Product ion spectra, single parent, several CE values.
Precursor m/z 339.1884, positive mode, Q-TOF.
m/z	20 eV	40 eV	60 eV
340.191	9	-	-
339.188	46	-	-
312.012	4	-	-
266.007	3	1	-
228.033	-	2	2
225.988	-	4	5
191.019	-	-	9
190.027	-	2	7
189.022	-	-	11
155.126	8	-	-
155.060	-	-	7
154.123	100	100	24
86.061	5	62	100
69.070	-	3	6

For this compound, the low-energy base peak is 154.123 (C9H16NO+) and the high-energy base peak is 86.061 (C4H8NO+).
Adduct: [M+H]+
Fragments: 189.022 C10H4FNO2+, 154.123 C9H16NO+, 86.061 C4H8NO+
Formula: C18H24F2N2O2
Smiles: C(=O)(Nc1cccc(C(C)(F)F)c1)C1COCCN1CC1CCC1
